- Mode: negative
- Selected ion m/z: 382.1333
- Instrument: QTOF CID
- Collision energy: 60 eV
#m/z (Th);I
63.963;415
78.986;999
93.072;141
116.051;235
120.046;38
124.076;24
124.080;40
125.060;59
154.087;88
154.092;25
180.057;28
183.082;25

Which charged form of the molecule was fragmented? [M+HCOO]-. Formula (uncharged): C17H23NO4S. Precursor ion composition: C18H24NO6S-. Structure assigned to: N-{[2-(methanesulfonylmethyl)phenyl]methyl}-6-oxaspiro[2.5]octane-1-carboxamide. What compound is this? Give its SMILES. CS(=O)(=O)Cc1ccccc1CNC(=O)C1CC12CCOCC2.
